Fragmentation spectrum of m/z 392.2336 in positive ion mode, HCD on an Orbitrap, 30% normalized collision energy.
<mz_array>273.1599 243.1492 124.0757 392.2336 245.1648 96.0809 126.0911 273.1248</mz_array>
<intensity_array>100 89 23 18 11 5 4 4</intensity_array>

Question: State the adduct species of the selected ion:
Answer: [M+H]+
Question: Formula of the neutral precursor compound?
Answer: C24H29N3O2
Question: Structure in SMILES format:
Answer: Cc1cc(C)cc(NC(=O)CN2CCC(C(=O)N3CCc4ccccc43)CC2)c1
